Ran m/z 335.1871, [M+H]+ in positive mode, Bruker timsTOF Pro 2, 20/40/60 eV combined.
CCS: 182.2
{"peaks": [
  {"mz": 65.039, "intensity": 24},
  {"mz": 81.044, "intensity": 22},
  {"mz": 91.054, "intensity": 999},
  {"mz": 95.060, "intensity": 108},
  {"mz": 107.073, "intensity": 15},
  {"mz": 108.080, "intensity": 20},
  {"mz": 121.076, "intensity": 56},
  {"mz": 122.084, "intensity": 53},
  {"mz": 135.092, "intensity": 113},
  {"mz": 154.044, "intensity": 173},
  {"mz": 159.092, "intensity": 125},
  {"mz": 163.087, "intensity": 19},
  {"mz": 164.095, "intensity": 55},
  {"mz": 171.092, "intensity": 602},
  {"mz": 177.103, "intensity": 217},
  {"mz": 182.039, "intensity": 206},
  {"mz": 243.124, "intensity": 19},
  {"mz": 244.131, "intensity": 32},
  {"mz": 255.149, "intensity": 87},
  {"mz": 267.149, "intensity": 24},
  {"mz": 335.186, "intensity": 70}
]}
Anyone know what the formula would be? C20H22N4O
Candidate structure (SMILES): CC(=O)Nc1cc(NCc2cnn(Cc3ccccc3)c2)ccc1C
Compound: N-(5-{[(1-benzyl-1H-pyrazol-4-yl)methyl]amino}-2-methylphenyl)acetamide
